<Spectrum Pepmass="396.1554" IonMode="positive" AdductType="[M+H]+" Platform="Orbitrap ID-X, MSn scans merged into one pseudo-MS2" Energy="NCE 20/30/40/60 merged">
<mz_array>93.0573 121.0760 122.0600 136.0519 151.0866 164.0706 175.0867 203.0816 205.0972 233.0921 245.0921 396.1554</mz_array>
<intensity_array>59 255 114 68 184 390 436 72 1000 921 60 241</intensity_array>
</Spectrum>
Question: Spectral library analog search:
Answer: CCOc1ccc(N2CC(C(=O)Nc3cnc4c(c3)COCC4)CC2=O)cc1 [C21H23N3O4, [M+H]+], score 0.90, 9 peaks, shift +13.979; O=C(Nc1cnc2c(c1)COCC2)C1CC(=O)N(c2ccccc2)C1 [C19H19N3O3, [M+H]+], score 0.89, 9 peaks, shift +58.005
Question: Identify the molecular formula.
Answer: C21H21N3O5
Question: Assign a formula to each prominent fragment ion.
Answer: 233.0921 C12H13N2O3+; 205.0972 C11H13N2O2+; 175.0867 C10H11N2O+; 164.0706 C9H10NO2+; 121.0760 C7H9N2+
Question: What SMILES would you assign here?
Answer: O=C(Nc1cnc2c(c1)COCC2)C1CC(=O)N(c2ccc3c(c2)OCCO3)C1
Question: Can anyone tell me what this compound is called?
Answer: 1-(2,3-dihydro-1,4-benzodioxin-6-yl)-5-oxo-N-{5H,7H,8H-pyrano[4,3-b]pyridin-3-yl}pyrrolidine-3-carboxamide
